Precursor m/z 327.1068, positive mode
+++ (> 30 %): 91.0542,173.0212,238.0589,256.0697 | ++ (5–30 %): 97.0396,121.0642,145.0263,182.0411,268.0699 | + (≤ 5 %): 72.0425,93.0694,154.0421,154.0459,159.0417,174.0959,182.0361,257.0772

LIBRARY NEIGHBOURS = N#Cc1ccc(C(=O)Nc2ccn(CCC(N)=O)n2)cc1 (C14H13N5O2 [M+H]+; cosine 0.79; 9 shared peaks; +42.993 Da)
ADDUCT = [M+H]+
FORMULA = C14H13F3N4O2
SMILES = NC(=O)CCn1ccc(NC(=O)c2ccc(C(F)(F)F)cc2)n1
INSTRUMENT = Bruker timsTOF Pro 2
COLLISION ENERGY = 40 eV
CCS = 175.0
